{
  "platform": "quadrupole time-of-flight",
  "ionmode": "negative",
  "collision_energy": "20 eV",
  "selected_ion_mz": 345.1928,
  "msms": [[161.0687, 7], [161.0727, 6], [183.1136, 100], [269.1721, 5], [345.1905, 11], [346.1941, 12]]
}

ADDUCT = [M-H]-
CANDIDATE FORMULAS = C18H26N4O3 (-1.2 ppm), C10H28ClFN8O2 (-2.0 ppm), C12H28F2N4O5 (-7.8 ppm), C15H29F3O5 (+9.7 ppm); 29 CHNOPSFCl formulas within 10 ppm
FORMULA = C18H26N4O3
FRAGMENTS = 183.1136 C9H15N2O2-, 161.0727 C9H9N2O-
GROUPS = amide, pyridine
SMILES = CC(=O)NC(C(=O)NCCC(=O)Nc1cccc(C)n1)C1CCCC1
NAME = 3-(2-cyclopentyl-2-acetamidoacetamido)-N-(6-methylpyridin-2-yl)propanamide
